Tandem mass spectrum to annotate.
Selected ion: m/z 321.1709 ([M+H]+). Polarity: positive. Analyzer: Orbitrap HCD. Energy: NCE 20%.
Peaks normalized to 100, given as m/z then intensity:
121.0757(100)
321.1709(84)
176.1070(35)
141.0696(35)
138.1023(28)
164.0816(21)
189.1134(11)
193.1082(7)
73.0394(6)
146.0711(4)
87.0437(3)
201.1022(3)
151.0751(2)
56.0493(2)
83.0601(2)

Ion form [M+H]+; neutral M computed as 321.1709 - 1.0073 = 320.1636.
Formula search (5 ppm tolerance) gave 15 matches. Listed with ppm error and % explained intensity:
C19H20N4O -0.3 ppm, 98%
C9H18F2N10O +1.0 ppm, 96%
C16H21FN4O2 -3.8 ppm, 100%
Parsimony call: C19H20N4O (-0.3 ppm, RDBE 12) beats C16H21FN4O2, which covers the fragments equally but needs more heteroatom kinds.
Fragment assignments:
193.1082 C9H13N4O+, loss of C10H8
164.0816 C8H10N3O+, loss of C11H11N
141.0696 C11H9+, loss of C8H12N4O
138.1023 C7H12N3+, loss of C12H9NO
121.0757 C7H9N2+, loss of C12H12N2O
So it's O=C(NCc1cccc2ccccc12)NC1CCn2nccc2C1, which fits C19H20N4O.
